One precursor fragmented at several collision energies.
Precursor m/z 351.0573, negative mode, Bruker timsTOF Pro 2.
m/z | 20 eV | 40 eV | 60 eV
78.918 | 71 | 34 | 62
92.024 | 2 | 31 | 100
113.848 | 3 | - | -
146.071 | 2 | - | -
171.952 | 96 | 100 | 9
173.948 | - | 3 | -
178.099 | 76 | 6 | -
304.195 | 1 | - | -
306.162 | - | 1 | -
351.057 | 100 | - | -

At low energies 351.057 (C13H16BrN6O-) dominates the spectrum; 92.024 (C4H2N3-) does so at high energies.
{"adduct": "[M-H]-", "formula": "C13H17BrN6O", "smiles": "COCc1n[nH]c(C2CCCCN2c2ncncc2Br)n1"}
